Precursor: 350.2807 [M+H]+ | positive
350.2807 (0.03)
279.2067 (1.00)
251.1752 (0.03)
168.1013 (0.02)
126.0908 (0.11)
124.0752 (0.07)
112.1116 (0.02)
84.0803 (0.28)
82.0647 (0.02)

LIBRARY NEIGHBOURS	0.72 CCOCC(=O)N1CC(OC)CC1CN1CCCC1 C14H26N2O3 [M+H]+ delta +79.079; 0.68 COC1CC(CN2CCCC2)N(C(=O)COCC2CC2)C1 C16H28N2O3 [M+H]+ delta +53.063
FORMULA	C20H35N3O2
FRAGMENTS	279.2067 C16H27N2O2+, 126.0908 C7H12NO+, 124.0752 C7H10NO+, 84.0803 C5H10N+
SMILES	CC(=O)N1CCC(CC(=O)N2CCCCC2CCN2CCCC2)CC1
NAME	2-(1-ACETYLPIPERIDIN-4-YL)-1-{2-[2-(PYRROLIDIN-1-YL)ETHYL]PIPERIDIN-1-YL}ETHAN-1-ONE
INSTRUMENT	Orbitrap ID-X
COLLISION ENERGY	NCE 45
